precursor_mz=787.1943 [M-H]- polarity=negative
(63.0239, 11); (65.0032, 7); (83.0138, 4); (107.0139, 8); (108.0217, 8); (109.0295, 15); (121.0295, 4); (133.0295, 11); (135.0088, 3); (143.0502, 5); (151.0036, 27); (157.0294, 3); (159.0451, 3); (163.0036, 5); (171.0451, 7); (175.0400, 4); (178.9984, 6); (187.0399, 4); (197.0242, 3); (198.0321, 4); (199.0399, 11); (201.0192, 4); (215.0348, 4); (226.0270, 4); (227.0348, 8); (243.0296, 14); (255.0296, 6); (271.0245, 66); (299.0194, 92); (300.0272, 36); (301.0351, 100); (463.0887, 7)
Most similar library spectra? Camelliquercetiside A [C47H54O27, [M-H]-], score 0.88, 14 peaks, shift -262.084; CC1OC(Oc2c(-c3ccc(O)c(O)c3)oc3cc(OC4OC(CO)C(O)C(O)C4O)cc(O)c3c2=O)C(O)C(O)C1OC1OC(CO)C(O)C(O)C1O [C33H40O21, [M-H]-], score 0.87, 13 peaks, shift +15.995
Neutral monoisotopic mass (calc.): 788.2011
Based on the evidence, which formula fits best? C33H40O22
Report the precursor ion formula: C33H39O22-
Natural-product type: Shikimates and Phenylpropanoids / Flavonoids / Flavonols
Output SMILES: O=c1c(OC2OC(CO)C(O)C(O)C2O)c(-c2ccc(O)c(O)c2)oc2cc(OC3OC(COC4OC(CO)C(O)C(O)C4O)C(O)C(O)C3O)cc(O)c12
Identify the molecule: Quercetin 3-O-beta-D-glucose-7-O-beta-D-gentiobioside
MS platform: Orbitrap ID-X, MSn scans merged into one pseudo-MS2
Which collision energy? NCE 20/40/45/60 merged
